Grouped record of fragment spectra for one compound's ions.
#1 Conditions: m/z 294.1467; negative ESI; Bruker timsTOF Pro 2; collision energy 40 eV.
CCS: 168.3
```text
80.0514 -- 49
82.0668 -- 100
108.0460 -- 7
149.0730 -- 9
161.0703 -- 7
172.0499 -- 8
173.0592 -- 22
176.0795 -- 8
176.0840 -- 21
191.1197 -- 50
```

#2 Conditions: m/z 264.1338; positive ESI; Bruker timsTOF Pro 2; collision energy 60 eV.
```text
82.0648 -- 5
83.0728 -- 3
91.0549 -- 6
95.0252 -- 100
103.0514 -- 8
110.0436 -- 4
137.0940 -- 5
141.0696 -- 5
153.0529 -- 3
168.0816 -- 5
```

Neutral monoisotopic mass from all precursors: 295.1540 from 294.1467 as [M-H]-; 295.1527 from 264.1338 as [M+H-CH3OH]+.
Anyone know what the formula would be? C14H21N3O4. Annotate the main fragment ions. from the [M+H-CH3OH]+ precursor, 95.0252 C4H3N2O+; 83.0728 C5H9N+; 82.0648 C5H8N+. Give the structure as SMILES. CCCn1cc(C(=O)N2CCCC2(COC)C(=O)O)cn1.
